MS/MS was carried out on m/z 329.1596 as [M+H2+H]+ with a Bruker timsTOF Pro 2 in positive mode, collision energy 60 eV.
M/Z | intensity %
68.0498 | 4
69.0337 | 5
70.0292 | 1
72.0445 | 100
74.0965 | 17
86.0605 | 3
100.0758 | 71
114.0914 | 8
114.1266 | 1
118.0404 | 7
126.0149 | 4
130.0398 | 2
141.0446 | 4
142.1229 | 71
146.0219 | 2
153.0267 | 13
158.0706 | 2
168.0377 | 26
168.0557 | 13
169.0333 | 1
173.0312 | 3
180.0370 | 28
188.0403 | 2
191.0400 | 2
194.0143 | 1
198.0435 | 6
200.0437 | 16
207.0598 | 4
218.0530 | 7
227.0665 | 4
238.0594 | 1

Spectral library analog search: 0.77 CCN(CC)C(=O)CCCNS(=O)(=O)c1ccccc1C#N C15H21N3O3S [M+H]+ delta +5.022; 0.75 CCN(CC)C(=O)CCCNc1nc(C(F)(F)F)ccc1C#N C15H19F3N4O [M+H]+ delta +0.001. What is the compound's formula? C17H18N4O3. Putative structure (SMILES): CC(=O)NCCc1noc(Cc2nc(-c3ccccc3)oc2C)n1.
